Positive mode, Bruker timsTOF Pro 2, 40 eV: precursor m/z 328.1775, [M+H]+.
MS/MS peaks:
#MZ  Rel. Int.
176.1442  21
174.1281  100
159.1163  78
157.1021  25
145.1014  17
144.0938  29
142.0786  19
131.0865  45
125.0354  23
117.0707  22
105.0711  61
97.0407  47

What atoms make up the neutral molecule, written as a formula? C17H21N5O2
Proposed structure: O=C(c1cn(CC(N)=O)nn1)N1CCC(C)(c2ccc(C)cc2)C1
